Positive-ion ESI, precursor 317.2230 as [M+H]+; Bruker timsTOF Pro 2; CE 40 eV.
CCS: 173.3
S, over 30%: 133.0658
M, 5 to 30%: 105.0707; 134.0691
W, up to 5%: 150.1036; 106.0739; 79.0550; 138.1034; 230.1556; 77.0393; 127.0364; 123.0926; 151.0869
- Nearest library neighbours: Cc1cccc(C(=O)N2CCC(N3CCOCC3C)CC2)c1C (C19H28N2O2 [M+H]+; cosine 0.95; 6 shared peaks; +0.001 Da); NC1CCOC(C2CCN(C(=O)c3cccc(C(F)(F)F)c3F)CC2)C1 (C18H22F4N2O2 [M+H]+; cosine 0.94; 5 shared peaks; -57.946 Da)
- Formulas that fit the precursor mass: C19H28N2O2 (+2.0 ppm), C17H33O3P (-3.2 ppm), C9H26F2N8O2 (+3.3 ppm), C18H33ClO2 (-3.7 ppm), C14H26F2N6 (-9.4 ppm); 12 CHNOPSFCl formulas within 10 ppm
- Formula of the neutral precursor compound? C19H28N2O2
- Assign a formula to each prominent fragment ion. 150.1036 C10H14O+; 133.0658 C9H9O+; 105.0707 C8H9+
- Report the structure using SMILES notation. Cc1cccc(C(=O)N2CCCC(N3CCOCC3)CC2)c1C
